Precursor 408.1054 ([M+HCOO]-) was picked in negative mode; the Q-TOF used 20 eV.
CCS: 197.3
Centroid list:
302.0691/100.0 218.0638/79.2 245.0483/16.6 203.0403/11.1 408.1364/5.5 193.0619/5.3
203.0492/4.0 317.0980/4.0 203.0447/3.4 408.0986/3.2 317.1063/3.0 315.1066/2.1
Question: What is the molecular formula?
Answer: C17H21N3O2S2
Question: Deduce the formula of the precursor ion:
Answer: C18H22N3O4S2-
Question: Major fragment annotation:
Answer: 302.0691 C16H16NOS2-
Question: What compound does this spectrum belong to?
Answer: 3-(carbamoylamino)-N-methyl-N-{[4-(methylsulfanyl)phenyl]methyl}-3-(thiophen-2-yl)propanamide
Question: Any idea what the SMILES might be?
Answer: s1cccc1C(CC(=O)N(C)Cc1ccc(SC)cc1)NC(N)=O
